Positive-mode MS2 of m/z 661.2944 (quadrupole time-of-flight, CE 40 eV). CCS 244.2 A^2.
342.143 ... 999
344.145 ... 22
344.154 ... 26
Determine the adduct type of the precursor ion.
[2M+Na]+
What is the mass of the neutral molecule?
319.1532
What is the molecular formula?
C16H21N3O4
Q: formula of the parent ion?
C32H42N6NaO8+
